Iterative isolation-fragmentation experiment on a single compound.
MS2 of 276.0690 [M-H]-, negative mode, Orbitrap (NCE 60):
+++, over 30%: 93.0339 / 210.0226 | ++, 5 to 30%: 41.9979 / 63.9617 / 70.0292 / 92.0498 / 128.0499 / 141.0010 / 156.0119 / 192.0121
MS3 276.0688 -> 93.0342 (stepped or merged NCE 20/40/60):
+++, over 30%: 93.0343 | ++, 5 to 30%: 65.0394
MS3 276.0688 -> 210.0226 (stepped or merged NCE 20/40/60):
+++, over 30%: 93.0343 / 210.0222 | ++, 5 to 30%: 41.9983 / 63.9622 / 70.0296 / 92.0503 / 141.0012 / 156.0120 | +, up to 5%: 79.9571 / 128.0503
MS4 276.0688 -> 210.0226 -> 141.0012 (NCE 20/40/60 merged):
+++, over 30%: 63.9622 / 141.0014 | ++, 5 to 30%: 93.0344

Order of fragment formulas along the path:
C14H14NO3S- -(C8H9NO2S)-> C6H5O-
C14H14NO3S- -(C5H6)-> C9H8NO3S- -(C3H3NO)-> C6H5O2S-
Predicted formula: C14H15NO3S
Report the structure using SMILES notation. O=C(NS(=O)(=O)c1ccccc1)C1CC2C=CC1C2
